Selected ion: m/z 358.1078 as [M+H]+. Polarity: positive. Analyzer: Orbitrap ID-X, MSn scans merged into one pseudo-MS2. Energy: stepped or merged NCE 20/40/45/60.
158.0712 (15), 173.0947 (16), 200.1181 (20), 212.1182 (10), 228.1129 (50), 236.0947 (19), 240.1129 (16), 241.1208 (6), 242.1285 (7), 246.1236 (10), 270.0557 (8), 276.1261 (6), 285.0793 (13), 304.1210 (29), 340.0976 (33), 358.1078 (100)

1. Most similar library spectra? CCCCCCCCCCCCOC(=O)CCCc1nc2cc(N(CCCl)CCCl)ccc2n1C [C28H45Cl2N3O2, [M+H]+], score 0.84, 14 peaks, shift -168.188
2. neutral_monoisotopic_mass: 357.1011
3. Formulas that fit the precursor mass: C7H16F5N7O2S (-0.3 ppm), C16H21Cl2N3O2 (-1.6 ppm), C11H18ClF2N5O4 (-2.8 ppm), C10H19N3O11 (-4.0 ppm), C20H20FNS2 (-4.5 ppm); 50 CHNOPSFCl formulas within 5 ppm
4. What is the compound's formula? C16H21Cl2N3O2
5. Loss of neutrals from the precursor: H2O (water) to 340.0976
6. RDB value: 7
7. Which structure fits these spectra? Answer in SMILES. Cn1c(CCCC(=O)O)nc2cc(N(CCCl)CCCl)ccc21
8. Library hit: Bendamustine
